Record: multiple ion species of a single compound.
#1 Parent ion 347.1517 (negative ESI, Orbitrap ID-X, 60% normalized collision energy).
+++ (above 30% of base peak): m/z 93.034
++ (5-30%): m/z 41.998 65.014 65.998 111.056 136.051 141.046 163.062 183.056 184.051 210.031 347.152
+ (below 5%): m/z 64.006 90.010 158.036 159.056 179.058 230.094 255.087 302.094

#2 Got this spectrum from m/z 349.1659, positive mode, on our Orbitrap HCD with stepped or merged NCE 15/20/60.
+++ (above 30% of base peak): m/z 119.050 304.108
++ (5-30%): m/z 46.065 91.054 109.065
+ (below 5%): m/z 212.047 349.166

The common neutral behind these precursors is 348.1590 from 347.1517 as [M-H]-, 348.1586 from 349.1659 as [M+H]+.
1. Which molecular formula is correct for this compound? C20H20N4O2
2. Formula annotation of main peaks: from the [M+H]+ precursor, 304.108 C18H14N3O2+; 119.050 C8H7O+; 91.054 C7H7+; 46.065 C2H8N+
3. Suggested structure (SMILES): Cc1ccc(C(=O)Nc2c(C(=O)N(C)C)cnn2-c2ccccc2)cc1
